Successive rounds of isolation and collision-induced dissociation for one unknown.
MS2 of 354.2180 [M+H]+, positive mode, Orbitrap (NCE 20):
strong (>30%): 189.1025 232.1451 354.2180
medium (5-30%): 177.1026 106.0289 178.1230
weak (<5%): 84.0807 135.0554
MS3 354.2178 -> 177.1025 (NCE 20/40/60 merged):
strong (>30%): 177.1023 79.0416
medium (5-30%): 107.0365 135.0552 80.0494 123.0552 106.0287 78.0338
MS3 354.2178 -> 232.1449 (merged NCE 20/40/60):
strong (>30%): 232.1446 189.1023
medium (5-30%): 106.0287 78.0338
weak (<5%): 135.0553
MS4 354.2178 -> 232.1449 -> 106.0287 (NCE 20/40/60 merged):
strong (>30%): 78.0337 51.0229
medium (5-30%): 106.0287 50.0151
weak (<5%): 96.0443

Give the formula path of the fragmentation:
C21H28N3O2+ -(C11H15NO)-> C10H13N2O+
C21H28N3O2+ -(C8H10O)-> C13H18N3O+ -(C7H14N2)-> C6H4NO+
formula	C21H27N3O2
smiles	Cc1ccc(C)c(OCCNC2CCN(C(=O)c3ccncc3)CC2)c1
